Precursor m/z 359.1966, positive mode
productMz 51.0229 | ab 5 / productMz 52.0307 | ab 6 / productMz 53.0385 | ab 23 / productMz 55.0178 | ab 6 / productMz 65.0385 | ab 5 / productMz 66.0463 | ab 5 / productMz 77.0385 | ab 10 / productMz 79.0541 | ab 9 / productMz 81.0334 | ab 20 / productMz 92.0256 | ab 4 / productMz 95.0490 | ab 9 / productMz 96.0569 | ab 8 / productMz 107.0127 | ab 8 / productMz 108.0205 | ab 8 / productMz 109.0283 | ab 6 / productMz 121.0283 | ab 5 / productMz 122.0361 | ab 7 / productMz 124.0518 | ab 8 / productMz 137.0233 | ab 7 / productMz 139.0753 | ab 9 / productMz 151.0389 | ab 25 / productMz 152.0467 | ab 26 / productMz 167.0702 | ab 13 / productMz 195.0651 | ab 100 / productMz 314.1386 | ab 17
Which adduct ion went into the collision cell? [M+H]+
Possible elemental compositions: C20H26N2O4 (+0.2 ppm), C14H27N6O3P (+3.1 ppm), C21H27FN2S (+4.0 ppm), C10H27FN8O3S (-4.9 ppm); 28 CHNOPSFCl formulas within 5 ppm
Provide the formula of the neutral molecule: C20H26N2O4
Assigned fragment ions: 314.1386 C18H20NO4+; 195.0651 C10H11O4+; 152.0467 C8H8O3+; 151.0389 C8H7O3+; 53.0385 C4H5+
Which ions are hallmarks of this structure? 77.0385 = phenyl
Can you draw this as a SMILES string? COc1cc(C(=O)NCC(c2ccccc2)N(C)C)cc(OC)c1OC
Instrument: Orbitrap ID-X, MSn scans merged into one pseudo-MS2
CE: merged NCE 20/30/40/60
